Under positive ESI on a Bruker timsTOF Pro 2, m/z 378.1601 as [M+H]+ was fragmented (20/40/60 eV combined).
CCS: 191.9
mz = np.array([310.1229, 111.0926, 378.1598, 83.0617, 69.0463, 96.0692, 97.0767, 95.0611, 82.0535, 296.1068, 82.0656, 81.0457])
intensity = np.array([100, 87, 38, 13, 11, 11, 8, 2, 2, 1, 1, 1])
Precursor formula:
C17H24N5O3S+
Anyone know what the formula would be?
C17H23N5O3S
Which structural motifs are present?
amide, tertiary amine, sulfonamide, benzene ring, piperazine, imidazole
SMILES:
CCN1CCN(S(=O)(=O)c2ccc(C(=O)NC)cc2)CC1c1ncc[nH]1
